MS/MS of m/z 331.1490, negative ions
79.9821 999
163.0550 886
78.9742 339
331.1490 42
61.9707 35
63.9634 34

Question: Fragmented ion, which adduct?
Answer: [M-H]-
Question: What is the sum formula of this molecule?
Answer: C18H24N2O2S
Question: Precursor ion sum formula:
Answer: C18H23N2O2S-
Question: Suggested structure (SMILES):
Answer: c12ccccc1c(CN1CCC(S(N)(=O)=O)CC1)c(CC)cc2
Question: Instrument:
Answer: Bruker timsTOF Pro 2
Question: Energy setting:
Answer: 40 eV
Question: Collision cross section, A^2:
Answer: 188.5
